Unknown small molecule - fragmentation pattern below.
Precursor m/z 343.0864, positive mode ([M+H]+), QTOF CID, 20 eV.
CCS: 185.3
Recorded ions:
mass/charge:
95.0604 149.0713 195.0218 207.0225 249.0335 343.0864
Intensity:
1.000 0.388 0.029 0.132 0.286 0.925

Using [M+H]+, the arithmetic 343.0864 - 1.0073 gives 342.0791 Da for M.
formula_candidates=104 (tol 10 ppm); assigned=C16H14N4O3S; error=+1.4 ppm; rdbe=12
Main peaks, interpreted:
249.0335 C11H9N2O3S+, loss of C5H6N2
207.0225 C9H7N2O2S+, loss of C7H8N2O
149.0713 C8H9N2O+, loss of C8H6N2O2S
95.0604 C5H7N2+, loss of C11H8N2O3S
Fragment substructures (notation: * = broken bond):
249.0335 *C(=O)CCNC(=O)c1csc(-c2ccoc2)n1
207.0225 *CNC(=O)c1csc(-c2ccoc2)n1
149.0713 *CCC(=O)Nc1ccncc1
95.0604 *Nc1ccncc1
Formula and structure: C16H14N4O3S; O=C(CCNC(=O)c1csc(-c2ccoc2)n1)Nc1ccncc1
